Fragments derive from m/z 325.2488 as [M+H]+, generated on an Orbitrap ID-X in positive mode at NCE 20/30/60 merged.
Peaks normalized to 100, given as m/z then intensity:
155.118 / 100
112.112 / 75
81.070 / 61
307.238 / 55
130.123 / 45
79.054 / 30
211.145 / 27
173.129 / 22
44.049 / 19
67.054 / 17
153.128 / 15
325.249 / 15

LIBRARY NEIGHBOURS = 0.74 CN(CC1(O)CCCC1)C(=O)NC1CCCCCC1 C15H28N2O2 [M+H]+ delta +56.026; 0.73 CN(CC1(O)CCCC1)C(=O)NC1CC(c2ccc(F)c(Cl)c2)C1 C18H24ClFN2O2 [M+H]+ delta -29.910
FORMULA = C18H32N2O3
PRECURSOR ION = C18H33N2O3+
FRAGMENTS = 307.238 C18H31N2O2+, 155.118 C8H15N2O+, 130.123 C7H16NO+, 112.112 C7H14N+, 81.070 C6H9+
GROUPS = alcohol; urea
SMILES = CN(CC1(O)CCCC1)C(=O)NC1CCOC2(CCCCC2)C1
